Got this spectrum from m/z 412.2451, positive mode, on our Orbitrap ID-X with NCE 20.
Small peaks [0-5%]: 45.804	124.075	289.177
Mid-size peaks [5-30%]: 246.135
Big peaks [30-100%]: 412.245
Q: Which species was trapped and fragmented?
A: [M+H]+
Q: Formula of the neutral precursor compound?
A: C21H29N7O2
Q: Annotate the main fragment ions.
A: 246.135 C12H16N5O+
Q: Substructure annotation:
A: tertiary amine; piperazine; imidazole; pyrimidine
Q: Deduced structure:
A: CC(C)c1ocnc1CN1CCN(c2ncnc3c2ncn3CC2CCCO2)CC1
Q: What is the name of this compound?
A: 9-[(oxolan-2-yl)methyl]-6-(4-{[5-(propan-2-yl)-1,3-oxazol-4-yl]methyl}piperazin-1-yl)-9H-purine
